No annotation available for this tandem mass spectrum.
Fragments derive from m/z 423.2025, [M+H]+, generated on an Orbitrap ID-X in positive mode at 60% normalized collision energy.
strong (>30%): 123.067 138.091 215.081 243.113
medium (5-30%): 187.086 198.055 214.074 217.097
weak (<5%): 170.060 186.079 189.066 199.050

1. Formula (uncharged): C23H26N4O4
2. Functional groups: methoxy; urea; benzene ring
3. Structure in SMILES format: CCOc1ccc(-c2ccc(=O)n(CCNC(=O)Nc3cc(C)ccc3OC)n2)cc1
